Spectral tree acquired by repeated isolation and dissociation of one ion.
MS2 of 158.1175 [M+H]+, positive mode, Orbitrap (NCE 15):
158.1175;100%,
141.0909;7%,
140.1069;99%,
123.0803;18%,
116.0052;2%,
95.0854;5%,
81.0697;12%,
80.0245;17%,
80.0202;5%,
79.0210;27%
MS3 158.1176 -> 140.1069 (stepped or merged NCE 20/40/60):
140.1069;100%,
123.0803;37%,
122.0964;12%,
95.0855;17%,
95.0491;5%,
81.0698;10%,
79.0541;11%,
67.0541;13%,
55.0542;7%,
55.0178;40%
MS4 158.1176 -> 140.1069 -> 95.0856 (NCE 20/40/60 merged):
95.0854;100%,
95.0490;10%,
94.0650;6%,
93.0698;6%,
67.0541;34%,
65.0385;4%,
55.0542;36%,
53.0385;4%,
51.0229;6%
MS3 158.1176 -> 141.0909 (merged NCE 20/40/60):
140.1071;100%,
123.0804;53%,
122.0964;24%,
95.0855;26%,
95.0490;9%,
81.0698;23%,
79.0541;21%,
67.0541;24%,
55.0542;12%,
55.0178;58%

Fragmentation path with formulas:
C8H16NO2+ -(H2O)-> C8H14NO+ -(CH3NO)-> C7H11+
C8H16NO2+ -(H3N)-> C8H13O2+
Q: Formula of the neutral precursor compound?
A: C8H15NO2
Q: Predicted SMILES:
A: NCC1(CC(=O)O)CCCC1
Q: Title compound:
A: Gababutin
